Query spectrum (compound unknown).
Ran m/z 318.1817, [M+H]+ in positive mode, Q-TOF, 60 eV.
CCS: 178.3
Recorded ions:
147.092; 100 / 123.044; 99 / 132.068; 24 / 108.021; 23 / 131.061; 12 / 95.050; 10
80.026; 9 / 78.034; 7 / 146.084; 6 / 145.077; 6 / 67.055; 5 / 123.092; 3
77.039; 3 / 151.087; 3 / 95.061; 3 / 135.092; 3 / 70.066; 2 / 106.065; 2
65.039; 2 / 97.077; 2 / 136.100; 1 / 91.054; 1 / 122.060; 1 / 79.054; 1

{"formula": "C17H23N3O3", "groups": "amide, methoxy, pyrrolidine, furan, imidazole", "smiles": "CCc1occc1C(=O)N1CC(OC)CC1c1nc(C)c(C)[nH]1", "name": "2-[(2S,4R)-1-(2-ethylfuran-3-carbonyl)-4-methoxypyrrolidin-2-yl]-4,5-dimethyl-1H-imidazole"}
